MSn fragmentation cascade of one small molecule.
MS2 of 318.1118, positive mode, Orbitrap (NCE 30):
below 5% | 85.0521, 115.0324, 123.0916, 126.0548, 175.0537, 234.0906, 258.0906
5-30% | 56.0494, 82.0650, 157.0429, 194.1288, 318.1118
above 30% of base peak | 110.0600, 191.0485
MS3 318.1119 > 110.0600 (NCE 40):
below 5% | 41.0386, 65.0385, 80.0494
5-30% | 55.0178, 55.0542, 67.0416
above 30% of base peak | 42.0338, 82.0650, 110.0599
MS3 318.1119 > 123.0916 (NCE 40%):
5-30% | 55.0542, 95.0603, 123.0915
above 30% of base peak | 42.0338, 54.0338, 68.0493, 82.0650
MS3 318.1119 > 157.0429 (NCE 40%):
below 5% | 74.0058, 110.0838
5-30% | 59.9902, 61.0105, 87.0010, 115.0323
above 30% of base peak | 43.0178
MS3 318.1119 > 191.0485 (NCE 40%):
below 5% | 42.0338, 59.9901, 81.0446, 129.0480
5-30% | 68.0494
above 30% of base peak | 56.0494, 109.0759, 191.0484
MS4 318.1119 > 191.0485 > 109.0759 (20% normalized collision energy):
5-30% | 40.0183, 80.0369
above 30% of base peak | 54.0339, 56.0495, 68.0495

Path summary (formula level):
C12H20N3O5S+ -(C6H12N2O4S)-> C6H8NO+
C12H20N3O5S+ -(C6H11NO4)-> C6H9N2OS+
ADDUCT: [M+H]+
FORMULA: C12H19N3O5S
SMILES: C1COC(CC(=O)O)CN1S(=O)(=O)c1cn(CC)c(C)n1
